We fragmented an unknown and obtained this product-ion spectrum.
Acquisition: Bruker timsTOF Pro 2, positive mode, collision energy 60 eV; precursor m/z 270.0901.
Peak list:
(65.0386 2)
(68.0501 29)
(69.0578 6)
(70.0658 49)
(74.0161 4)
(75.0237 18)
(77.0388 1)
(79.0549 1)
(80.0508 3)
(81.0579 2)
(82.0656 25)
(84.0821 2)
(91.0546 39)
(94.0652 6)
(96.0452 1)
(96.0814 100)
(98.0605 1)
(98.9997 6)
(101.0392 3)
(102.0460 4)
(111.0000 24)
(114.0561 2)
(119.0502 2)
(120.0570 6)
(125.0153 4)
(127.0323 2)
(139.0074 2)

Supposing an [M+H]+ ion, M works out to 270.0901 - 1.0073 = 269.0828 Da.
Taking C13H16ClNO3 from the 27 candidates at 10 ppm (+3.5 ppm error, RDBE 6).
Sub-formulas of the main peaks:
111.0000 C6H4Cl+, loss of C7H13NO3
96.0814 C6H10N+, loss of C7H7ClO3
91.0546 C7H7+, loss of C6H10ClNO3
82.0656 C5H8N+, loss of C8H9ClO3
75.0237 C6H3+, loss of C7H14ClNO3
70.0658 C4H8N+, loss of C9H9ClO3; pyrrolinium (proline/pyrrolidine immonium)
68.0501 C4H6N+, loss of C9H11ClO3
Pretty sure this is O=C(O)C1CCCN1CCOc1ccc(Cl)cc1 - formula checks out as C13H16ClNO3.
Heads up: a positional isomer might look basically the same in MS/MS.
